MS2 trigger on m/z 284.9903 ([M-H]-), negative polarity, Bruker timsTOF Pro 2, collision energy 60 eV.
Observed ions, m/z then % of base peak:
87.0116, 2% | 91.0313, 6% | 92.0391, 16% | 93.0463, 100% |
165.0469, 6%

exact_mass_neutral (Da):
285.9979
What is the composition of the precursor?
C11H7ClFN2O2S-
Q: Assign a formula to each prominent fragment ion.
93.0463 C5H5N2-
Suggest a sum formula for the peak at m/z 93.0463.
C5H5N2-
From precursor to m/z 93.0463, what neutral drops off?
C6H2ClFO2S
What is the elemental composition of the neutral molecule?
C11H8ClFN2O2S
What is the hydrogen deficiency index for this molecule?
8
Functional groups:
sulfonamide; benzene ring; pyridine; aryl fluoride; aryl chloride
Which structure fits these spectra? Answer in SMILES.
O=S(=O)(Nc1ccncc1)c1cc(F)cc(Cl)c1
